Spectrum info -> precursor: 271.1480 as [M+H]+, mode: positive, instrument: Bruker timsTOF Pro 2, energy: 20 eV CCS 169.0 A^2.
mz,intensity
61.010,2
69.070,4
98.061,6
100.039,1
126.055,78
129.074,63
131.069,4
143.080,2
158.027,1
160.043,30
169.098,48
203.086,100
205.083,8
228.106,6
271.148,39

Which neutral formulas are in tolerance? C21H18 (-0.5 ppm), C13H22N2O2S (+1.9 ppm), C11H24FO4P (+4.1 ppm), C8H23ClN6S (+5.1 ppm); 16 CHNOPSFCl formulas within 10 ppm. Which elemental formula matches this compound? C13H22N2O2S. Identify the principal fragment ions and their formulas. 203.086 C8H15N2O2S+; 169.098 C8H13N2O2+; 160.043 C6H10NO2S+; 129.074 C7H13S+; 126.055 C6H8NO2+. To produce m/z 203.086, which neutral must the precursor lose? C5H8. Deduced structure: N1(C)CC(C(=O)NCCSC2CCCC2)CC1=O.
